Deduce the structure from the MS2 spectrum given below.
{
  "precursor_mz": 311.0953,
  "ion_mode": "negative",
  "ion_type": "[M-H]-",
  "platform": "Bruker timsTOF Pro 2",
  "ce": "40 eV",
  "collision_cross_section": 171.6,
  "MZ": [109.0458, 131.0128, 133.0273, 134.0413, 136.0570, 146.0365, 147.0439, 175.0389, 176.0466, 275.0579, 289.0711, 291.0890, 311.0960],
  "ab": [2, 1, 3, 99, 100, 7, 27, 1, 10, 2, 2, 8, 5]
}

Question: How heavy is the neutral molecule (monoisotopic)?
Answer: 312.1023
Question: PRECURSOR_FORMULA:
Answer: C16H12FN4O2-
Question: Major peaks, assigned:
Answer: 291.0890 C16H11N4O2-, 176.0466 C8H6N3O2-, 146.0365 C7H4N3O-, 136.0570 C8H7FN-, 134.0413 C8H5FN-
Question: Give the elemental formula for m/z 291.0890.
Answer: C16H11N4O2-
Question: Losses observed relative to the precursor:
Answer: FH (hydrogen fluoride) to 291.0890
Question: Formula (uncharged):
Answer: C16H13FN4O2
Question: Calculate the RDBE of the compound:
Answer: 12
Question: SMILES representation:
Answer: Cn1ncc2c(O)c(C(=O)N3CCc4ccc(F)cc43)cnc21
